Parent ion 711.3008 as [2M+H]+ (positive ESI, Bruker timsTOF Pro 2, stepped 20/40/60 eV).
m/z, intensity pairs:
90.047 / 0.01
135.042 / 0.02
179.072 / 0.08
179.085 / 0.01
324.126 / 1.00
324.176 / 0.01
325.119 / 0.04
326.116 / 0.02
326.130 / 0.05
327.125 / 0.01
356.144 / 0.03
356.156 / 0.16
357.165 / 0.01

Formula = C17H25NO5S
Precursor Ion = C34H51N2O10S2+
Groups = ester; methoxy; sulfonamide; benzene ring
Smiles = COC(=O)c1cc(CNS(=O)(=O)CC2CCCCC2)ccc1OC
